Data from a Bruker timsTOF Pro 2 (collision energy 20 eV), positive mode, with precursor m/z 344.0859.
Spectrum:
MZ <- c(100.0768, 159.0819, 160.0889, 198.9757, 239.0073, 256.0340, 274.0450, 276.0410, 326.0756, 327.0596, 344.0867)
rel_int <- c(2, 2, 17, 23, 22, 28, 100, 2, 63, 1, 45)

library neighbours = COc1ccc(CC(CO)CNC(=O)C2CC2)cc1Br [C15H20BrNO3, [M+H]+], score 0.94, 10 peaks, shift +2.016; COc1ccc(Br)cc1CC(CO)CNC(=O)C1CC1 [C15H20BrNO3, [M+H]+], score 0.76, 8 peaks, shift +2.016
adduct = [M+H]+
formula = C15H22BrNO3
smiles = CCCC(=O)NCC(CO)Cc1ccc(OC)c(Br)c1
